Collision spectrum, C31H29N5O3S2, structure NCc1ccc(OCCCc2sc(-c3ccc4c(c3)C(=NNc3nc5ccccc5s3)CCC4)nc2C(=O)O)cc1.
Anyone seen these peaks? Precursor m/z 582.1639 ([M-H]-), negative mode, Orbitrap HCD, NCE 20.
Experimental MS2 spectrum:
(317.0853 100);(538.1722 88) (C30H28N5OS2-);(582.1616 34) (C31H28N5O3S2-);(415.1044 19) (C23H19N4S2-);(149.0177 15) (C7H5N2S-);(122.0607 11) (C7H8NO-);(388.1454 4)
